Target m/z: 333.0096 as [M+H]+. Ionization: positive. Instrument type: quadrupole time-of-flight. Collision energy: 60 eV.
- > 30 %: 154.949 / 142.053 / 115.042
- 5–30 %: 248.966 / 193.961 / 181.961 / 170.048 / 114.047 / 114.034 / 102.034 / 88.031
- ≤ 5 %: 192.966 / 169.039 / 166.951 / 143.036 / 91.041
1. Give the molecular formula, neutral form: C12H9BrN6O
2. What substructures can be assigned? amide; benzene ring; pyrazole; aryl bromide
3. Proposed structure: O=C(Nc1nnc[nH]1)c1cnn(-c2ccc(Br)cc2)c1
